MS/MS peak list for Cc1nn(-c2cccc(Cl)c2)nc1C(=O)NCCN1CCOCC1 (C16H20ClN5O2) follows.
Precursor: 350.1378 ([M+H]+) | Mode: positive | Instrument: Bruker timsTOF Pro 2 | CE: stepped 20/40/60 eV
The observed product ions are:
strong (>30%): 219.0439 220.0279 263.0701 350.1389
medium (5-30%): 111.0001 114.0919 123.0001 151.0063
